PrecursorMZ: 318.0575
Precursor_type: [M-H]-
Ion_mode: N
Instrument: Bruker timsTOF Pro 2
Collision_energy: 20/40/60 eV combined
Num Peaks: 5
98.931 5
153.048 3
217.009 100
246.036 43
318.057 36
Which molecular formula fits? C13H18ClNO4S. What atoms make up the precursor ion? C13H17ClNO4S-. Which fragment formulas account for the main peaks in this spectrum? 246.036 C10H13ClNO2S-; 217.009 C9H10ClO2S-; 153.048 C9H10Cl-. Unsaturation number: 5. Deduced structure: CC(C)c1ccc(Cl)c(S(=O)(=O)N(C)C(C)C(=O)O)c1.
